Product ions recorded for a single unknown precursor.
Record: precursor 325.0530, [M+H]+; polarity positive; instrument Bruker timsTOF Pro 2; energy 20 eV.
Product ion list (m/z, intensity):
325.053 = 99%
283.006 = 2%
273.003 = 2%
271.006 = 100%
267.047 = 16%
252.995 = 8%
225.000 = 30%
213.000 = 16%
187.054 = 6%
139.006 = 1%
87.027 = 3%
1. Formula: C13H13ClN4O2S
2. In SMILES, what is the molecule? O=C(COCC1CC1)Nc1nc(-c2ncccc2Cl)ns1
3. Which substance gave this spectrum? N-[3-(3-chloropyridin-2-yl)-1,2,4-thiadiazol-5-yl]-2-(cyclopropylmethoxy)acetamide
